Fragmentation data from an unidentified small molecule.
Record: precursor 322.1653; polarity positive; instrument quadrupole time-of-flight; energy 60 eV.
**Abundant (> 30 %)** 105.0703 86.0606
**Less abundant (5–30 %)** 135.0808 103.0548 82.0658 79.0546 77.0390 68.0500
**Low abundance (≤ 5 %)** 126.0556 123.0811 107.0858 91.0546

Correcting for [M+H]+, the parent compound comes out at 322.1653 - 1.0073 = 321.1580 Da.
Accurate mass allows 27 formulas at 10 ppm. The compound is C17H23NO5 (+1.2 ppm, 7 rings plus double bonds).
Key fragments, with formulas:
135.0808 C9H11O+, loss of C8H13NO4
105.0703 C8H9+, loss of C9H15NO5
103.0548 C8H7+, loss of C9H17NO5
86.0606 C4H8NO+, loss of C13H16O4
79.0546 C6H7+, loss of C11H17NO5
77.0390 C6H5+, loss of C11H19NO5; phenyl
68.0500 C4H6N+, loss of C13H18O5
Likely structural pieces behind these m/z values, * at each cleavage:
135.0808 *COc1cccc(C)c1C
105.0703 *c1cccc(C)c1C
103.0548 *c1cccc(C)c1C
86.0606 *C1CC(O)CN1*
Final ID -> COC(=O)C1CC(O)CN1C(=O)CCOc1cccc(C)c1C | C17H23NO5
